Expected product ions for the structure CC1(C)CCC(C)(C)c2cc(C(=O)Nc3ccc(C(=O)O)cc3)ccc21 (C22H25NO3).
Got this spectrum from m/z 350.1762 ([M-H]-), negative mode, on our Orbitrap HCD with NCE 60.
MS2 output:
peak_mz = 41.9979; 75.0232; 92.0498; 93.0338; 118.0289; 119.0129; 162.0186; 248.1066; 276.1380; 290.1538; 291.1618; 292.0966; 306.1851; 320.1278; 334.1438; 350.1749
Relative intensity = 37; 6; 38; 7; 36; 13; 15; 7; 47; 76; 12; 13; 100; 53; 82; 23
